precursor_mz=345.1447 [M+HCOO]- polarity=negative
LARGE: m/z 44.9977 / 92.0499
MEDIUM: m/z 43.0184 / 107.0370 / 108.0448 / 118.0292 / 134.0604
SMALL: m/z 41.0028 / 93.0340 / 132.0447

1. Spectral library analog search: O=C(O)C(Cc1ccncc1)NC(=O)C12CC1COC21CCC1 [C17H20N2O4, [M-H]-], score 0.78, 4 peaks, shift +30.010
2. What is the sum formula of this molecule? C17H20N2O3
3. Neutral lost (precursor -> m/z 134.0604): C10H13NO4
4. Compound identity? N-[2-(2-ethoxyethoxy)phenyl]-N'-phenylurea
5. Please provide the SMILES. CCOCCOc1ccccc1NC(=O)Nc1ccccc1
6. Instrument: Orbitrap ID-X
7. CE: 60% (normalized)
